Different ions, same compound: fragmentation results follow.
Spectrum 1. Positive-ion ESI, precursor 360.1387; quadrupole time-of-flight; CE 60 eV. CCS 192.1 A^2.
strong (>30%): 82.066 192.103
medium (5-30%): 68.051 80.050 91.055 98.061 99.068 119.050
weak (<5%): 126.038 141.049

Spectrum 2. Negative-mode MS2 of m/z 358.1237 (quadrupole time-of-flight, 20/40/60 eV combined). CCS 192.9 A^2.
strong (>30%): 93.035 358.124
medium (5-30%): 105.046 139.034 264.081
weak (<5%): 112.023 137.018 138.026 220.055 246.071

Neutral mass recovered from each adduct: 359.1314 from 360.1387 as [M+H]+; 359.1310 from 358.1237 as [M-H]-.
Composition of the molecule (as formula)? C18H21N3O3S. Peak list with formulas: from the [M-H]- precursor, 264.081 C12H14N3O2S-, 139.034 C6H7N2S-, 138.026 C6H6N2S-, 105.046 C6H5N2-, 93.035 C6H5O-. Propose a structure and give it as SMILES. O=C(CN1CC(O)C(Oc2ccccc2)C1)Nc1nc2c(s1)CCC2.
